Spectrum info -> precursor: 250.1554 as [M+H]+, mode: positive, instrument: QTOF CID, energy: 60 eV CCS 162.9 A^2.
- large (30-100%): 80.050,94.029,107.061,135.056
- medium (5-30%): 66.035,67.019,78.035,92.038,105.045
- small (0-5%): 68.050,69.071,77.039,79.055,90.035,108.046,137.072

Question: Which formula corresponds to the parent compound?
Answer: C13H19N3O2
Question: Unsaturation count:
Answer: 6
Question: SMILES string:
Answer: Cc1ncc(C(=O)N2CC(C(C)(C)O)C2)c(C)n1
